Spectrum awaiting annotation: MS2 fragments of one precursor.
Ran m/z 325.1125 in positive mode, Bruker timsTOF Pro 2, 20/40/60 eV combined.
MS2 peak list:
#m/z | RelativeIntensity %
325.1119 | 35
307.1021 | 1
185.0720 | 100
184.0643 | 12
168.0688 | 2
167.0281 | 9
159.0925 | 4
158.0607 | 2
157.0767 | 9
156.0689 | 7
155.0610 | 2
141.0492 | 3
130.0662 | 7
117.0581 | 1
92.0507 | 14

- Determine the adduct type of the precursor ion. [M+H]+
- Based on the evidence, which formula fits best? C17H16N4OS
- Propose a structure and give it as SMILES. O=C(Nc1nc2c(s1)CCC2)c1cccn1Cc1ccncc1
- What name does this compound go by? N-{4H,5H,6H-cyclopenta[d][1,3]thiazol-2-yl}-1-[(pyridin-4-yl)methyl]-1H-pyrrole-2-carboxamide
